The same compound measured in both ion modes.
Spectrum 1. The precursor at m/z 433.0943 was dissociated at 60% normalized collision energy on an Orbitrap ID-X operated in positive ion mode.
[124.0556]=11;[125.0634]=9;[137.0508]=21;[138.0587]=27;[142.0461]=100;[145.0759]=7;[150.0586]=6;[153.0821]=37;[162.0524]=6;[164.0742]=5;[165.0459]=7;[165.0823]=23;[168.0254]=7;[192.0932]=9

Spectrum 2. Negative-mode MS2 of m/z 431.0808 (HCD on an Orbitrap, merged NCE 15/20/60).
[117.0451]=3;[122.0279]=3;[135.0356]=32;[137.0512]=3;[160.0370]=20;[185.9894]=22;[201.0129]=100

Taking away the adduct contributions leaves 432.0870 from 433.0943 as [M+H]+, 432.0881 from 431.0808 as [M-H]-.
Identify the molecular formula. C17H16F4N4O3S. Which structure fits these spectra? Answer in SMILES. CN1c2ccc(F)cc2N(CCNC(=O)Nc2ccccc2C(F)(F)F)S1(=O)=O.
